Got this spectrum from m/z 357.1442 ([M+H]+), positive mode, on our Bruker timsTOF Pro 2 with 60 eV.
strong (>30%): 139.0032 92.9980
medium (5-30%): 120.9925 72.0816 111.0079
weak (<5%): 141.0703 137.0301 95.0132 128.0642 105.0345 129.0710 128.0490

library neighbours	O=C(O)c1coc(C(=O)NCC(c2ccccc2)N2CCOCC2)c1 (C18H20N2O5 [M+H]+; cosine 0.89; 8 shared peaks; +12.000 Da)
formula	C19H20N2O5
groups	carboxylic acid; amide; benzene ring; pyrrolidine; furan
smiles	O=C(O)c1coc(C(=O)NC(Cc2ccccc2)C(=O)N2CCCC2)c1
name	5-{[1-oxo-3-phenyl-1-(pyrrolidin-1-yl)propan-2-yl]carbamoyl}furan-3-carboxylic acid
